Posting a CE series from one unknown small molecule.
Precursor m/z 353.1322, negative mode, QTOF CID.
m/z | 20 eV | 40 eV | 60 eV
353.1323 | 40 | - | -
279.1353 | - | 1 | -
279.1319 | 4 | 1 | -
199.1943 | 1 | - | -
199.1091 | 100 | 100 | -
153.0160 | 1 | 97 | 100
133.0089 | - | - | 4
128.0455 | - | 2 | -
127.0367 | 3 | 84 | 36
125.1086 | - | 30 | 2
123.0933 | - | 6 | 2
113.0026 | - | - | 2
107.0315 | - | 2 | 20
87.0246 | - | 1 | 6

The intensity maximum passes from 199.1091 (C9H15N2O3-) at low energy to 153.0160 (C8H3F2O-) at high energy.
adduct: [M-H]-
formula: C17H20F2N2O4
smiles: O=C(Cc1ccc(F)c(F)c1)N1CCN(C2(C(=O)O)CCOC2)CC1
